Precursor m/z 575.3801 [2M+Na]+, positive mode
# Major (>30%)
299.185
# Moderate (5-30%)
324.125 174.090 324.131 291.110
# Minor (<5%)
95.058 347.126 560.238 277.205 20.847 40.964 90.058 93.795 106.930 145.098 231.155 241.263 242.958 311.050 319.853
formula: C15H24N4O
fragments: 299.185 C15H24N4NaO+
smiles: CN(Cc1ccn(C)n1)C(=O)NC(C1CCC1)C1CC1
instrument: Bruker timsTOF Pro 2
collision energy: 40 eV
ccs: 231.0
